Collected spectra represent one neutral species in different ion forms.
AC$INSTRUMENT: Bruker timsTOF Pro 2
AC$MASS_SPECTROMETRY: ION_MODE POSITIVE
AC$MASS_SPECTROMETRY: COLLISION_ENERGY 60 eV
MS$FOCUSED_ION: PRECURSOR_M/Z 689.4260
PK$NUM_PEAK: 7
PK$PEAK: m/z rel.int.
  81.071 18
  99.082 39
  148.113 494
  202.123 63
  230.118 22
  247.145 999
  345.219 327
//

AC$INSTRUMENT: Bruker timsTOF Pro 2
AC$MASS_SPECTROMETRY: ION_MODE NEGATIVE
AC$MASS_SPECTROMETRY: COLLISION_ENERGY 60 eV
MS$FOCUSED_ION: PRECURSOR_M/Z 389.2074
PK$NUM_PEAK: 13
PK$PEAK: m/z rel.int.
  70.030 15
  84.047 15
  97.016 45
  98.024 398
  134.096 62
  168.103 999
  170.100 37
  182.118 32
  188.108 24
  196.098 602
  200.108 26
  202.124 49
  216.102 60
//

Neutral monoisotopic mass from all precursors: 344.2094 from 689.4260 as [2M+H]+; 344.2092 from 389.2074 as [M+HCOO]-.
formula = C20H28N2O3
fragments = from the [2M+H]+ precursor, 345.219 C20H29N2O3+, 247.145 C14H19N2O2+, 202.123 C13H16NO+, 148.113 C10H14N+, 99.082 C6H11O+
smiles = N(C(=O)C1CC(=O)N(c2c(C)cc(C)cc2C)C1)C1(C)CCOCC1
